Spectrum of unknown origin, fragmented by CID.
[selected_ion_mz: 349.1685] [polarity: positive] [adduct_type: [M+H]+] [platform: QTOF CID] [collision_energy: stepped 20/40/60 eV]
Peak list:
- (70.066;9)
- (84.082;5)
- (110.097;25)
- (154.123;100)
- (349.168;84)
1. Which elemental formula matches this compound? C19H25ClN2O2
2. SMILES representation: O=C(NC1CC1c1ccc(Cl)cc1)C1CCCN1C1CCOCC1
